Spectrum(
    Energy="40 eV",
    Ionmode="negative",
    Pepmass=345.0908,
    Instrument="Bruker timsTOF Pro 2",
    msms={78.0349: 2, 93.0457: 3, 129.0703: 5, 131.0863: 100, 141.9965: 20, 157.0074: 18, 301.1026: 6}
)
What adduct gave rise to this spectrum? [M-H]-
Molecule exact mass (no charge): 346.0987
Formula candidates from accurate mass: C17H18N2O4S (-1.9 ppm), C21H10N6 (+4.0 ppm), C14H19ClF4O3 (+6.3 ppm), C12H24ClO7P (+9.4 ppm); 97 CHNOPSFCl formulas within 10 ppm
Give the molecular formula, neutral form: C17H18N2O4S
Neutral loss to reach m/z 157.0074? C12H12O2
Double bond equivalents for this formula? 10
Give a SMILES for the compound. Cc1cccc(C2CN(S(=O)(=O)c3cccnc3)CC2C(=O)O)c1
